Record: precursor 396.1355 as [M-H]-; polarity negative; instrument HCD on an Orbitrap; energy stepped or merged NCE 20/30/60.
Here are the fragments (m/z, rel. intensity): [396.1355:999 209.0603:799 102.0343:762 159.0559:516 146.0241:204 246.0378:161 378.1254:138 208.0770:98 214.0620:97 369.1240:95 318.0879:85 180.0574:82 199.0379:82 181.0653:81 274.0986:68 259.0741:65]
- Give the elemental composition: C24H19N3O3
- SMILES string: Cn1nc(CNC(=O)c2ccccc2C(=O)c2ccccc2)c2ccccc2c1=O
